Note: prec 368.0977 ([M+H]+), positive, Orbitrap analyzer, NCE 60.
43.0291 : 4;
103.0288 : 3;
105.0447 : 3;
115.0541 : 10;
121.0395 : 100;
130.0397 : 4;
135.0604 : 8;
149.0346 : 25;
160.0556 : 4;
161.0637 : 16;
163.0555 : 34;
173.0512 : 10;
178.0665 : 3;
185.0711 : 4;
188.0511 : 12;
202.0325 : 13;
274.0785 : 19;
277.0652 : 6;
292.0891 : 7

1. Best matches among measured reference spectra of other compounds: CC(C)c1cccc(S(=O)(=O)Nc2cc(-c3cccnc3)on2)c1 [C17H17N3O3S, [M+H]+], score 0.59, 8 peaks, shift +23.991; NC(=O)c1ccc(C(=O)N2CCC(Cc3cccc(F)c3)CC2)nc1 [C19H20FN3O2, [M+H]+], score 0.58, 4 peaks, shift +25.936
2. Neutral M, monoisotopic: 367.0903
3. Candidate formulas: C18H14FN5OS (+0.3 ppm), C9H18Cl2F3N7O (+0.6 ppm), C17H16ClF2N3O2 (+1.4 ppm), C9H14F5N5O5 (-3.0 ppm), C17H19ClFN3OS (-4.7 ppm); 58 CHNOPSFCl formulas within 5 ppm
4. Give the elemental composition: C18H14FN5OS
5. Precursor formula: C18H15FN5OS+
6. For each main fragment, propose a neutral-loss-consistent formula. 274.0785 C17H9FN3+; 161.0637 C10H8FN+; 121.0395 C6H5N2O+
7. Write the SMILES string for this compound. CC1(c2cc(NC(=O)c3ccc(C#N)cn3)ccc2F)C=CSC(N)=N1
8. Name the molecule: Atabecestat
